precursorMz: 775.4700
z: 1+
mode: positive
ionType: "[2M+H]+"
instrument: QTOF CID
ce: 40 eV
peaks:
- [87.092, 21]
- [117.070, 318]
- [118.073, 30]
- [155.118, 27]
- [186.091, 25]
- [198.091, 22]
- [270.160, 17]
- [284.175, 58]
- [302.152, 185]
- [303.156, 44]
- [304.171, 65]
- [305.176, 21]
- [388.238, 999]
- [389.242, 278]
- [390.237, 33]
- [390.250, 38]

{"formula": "C25H29N3O", "fragments": "388.238 C25H30N3O+, 284.175 C17H22N3O+, 117.070 C9H9+", "groups": "amide, tertiary amine, benzene ring, indole, piperazine", "name": "4-(1H-indol-3-yl)-1-[4-(3-phenylprop-2-en-1-yl)piperazin-1-yl]butan-1-one", "smiles": "O=C(CCCc1c[nH]c2ccccc12)N1CCN(CC=Cc2ccccc2)CC1"}
